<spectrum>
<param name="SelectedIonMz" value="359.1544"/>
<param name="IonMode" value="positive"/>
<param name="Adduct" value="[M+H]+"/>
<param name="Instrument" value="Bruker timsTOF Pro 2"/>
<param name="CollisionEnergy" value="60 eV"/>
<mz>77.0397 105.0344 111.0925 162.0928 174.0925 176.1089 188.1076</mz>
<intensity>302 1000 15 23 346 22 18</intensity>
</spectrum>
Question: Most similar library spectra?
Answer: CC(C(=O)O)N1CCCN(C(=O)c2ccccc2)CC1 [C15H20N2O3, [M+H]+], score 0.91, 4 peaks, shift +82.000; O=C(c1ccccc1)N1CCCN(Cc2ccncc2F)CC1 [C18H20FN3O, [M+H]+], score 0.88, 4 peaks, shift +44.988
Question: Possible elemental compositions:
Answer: C12H28Cl2N6S (-0.6 ppm), C18H22N4O2S (+2.2 ppm), C15H28F2O3S2 (+6.5 ppm), C14H26Cl2F2N4 (-8.8 ppm); 77 CHNOPSFCl formulas within 10 ppm
Question: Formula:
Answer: C18H22N4O2S
Question: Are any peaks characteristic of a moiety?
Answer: 105.0344 = benzoyl, 77.0397 = phenyl
Question: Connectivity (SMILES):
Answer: CC(C(=O)Nc1nccs1)N1CCCN(C(=O)c2ccccc2)CC1
Question: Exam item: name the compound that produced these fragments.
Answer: 2-(4-benzoyl-1,4-diazepan-1-yl)-N-(1,3-thiazol-2-yl)propanamide
